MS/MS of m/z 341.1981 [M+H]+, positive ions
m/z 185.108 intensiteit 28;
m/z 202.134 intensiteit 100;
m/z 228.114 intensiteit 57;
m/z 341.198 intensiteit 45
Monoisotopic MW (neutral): 340.1899. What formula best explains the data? C19H24N4O2. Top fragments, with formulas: 228.114 C13H14N3O+; 202.134 C12H16N3+; 185.108 C12H13N2+. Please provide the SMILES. C(NC(=O)NC1CC2CCC1O2)c1nccn1CCc1ccccc1. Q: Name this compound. 1-{7-oxabicyclo[2.2.1]heptan-2-yl}-3-{[1-(2-phenylethyl)-1H-imidazol-2-yl]methyl}urea. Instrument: Bruker timsTOF Pro 2. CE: 20 eV. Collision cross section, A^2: 180.5.
